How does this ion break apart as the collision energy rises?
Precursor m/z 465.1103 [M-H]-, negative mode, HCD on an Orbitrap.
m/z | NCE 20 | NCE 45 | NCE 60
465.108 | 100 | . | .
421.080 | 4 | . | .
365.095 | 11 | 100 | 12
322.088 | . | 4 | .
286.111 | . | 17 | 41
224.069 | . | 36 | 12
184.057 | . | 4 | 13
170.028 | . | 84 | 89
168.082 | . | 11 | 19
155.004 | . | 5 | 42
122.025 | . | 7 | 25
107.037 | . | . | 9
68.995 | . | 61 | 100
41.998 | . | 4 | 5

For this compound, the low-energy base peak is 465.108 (C22H20F3N2O4S-) and the high-energy base peak is 68.995 (CF3-).
Formula: C22H21F3N2O4S
Smiles: FC(F)(F)c1ccccc1-c1c(C)c(C(=O)Nc2ccc(S(C)(=O)=O)cc2)cn1CCO
Name: Esaxerenone
